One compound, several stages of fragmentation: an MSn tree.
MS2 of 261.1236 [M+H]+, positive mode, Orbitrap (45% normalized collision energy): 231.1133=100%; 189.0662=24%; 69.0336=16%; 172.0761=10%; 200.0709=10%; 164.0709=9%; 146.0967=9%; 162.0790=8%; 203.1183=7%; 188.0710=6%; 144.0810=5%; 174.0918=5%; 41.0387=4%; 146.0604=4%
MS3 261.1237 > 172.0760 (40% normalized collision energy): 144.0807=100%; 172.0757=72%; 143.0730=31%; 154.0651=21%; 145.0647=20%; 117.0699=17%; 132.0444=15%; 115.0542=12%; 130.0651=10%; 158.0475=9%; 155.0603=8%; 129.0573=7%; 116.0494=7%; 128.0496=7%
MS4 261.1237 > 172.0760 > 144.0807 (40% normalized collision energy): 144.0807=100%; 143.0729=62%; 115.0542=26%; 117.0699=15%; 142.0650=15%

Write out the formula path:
C14H17N2O3+ -(C3H7NO2)-> C11H10NO+ -(CO)-> C10H10N+
Formula	C14H16N2O3
Smiles	CN1Cc2c(NC(=O)C3(C)COC3)cccc2C1=O
